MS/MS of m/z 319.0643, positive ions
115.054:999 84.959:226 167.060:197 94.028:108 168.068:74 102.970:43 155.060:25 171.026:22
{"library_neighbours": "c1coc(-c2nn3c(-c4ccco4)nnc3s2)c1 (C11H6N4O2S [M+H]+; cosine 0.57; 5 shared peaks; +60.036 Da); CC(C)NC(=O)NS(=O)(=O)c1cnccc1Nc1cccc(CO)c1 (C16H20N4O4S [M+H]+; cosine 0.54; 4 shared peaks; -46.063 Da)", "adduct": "[M+H]+", "candidate_formulas": "C11H17F3O3S2 (-0.3 ppm), C16H12ClFN2O2 (-0.3 ppm), C17H10N4OS (-1.6 ppm), C16H14O5S (+2.6 ppm), C10H12F5N2O2P (+4.3 ppm); 35 CHNOPSFCl formulas within 5 ppm", "formula": "C17H10N4OS", "instrument": "Orbitrap ID-X", "collision_energy": "NCE 60"}
